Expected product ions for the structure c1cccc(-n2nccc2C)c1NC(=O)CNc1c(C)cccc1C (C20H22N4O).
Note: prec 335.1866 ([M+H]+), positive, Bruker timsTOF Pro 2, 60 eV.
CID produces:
77.0387 (27)
79.0543 (30)
91.0543 (5)
92.0496 (34)
103.0544 (21)
105.0702 (100)
107.0846 (4)
132.0707 (14)
133.0765 (35)
134.0969 (98)
157.0757 (6)
Ion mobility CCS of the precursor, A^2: 175.6
